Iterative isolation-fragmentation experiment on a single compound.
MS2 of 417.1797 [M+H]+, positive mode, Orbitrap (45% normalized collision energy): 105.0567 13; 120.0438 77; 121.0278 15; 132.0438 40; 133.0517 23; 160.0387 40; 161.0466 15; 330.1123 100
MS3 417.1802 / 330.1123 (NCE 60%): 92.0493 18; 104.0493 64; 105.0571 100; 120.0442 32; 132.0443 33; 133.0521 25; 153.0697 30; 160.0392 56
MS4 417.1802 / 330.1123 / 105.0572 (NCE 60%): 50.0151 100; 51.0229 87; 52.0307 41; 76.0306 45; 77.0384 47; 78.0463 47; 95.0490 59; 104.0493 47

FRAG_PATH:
C25H25N2O4+, minus C4H9NO gives C21H16NO3+, minus C14H9O3 gives C7H7N+
Formula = C25H24N2O4
Smiles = O=C(COc1ccc(-c2ccccc2)cc1)Nc1ccc(C(=O)N2CCOCC2)cc1
